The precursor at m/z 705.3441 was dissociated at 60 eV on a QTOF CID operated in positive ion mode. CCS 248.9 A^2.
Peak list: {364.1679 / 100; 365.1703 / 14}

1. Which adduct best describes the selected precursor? [2M+Na]+
2. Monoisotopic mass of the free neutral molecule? 341.1773
3. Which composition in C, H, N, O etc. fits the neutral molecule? C16H27N3O3S
